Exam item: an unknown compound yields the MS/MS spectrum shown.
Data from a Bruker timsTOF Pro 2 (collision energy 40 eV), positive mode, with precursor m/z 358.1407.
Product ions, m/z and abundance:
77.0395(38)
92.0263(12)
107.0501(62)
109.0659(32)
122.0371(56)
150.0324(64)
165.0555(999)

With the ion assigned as [M+H]+, the free molecule has mass 358.1407 - 1.0073 = 357.1334.
With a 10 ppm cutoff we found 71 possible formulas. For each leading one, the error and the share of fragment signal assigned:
C15H20FN3O6 -0.5 ppm, 100%
C11H19N9O3S +0.7 ppm, 100%
C18H19N3O5 +2.7 ppm, 100%
Tied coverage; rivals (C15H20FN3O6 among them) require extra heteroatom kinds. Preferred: C18H19N3O5, +2.7 ppm, RDBE 11.
Main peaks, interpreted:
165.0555 C9H9O3+, loss of C9H11N3O2
109.0659 C7H9O+, loss of C11H11N3O4
107.0501 C7H7O+, loss of C11H13N3O4
77.0395 C6H5+, loss of C12H15N3O5; phenyl
Explained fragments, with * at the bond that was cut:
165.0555 *C(=O)c1cc(OC)ccc1OC
This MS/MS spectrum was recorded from COc1ccc(OC)c(C(=O)N2CC3CC2C3c2ocnc2C(N)=O)c1, which has the formula C18H19N3O5.
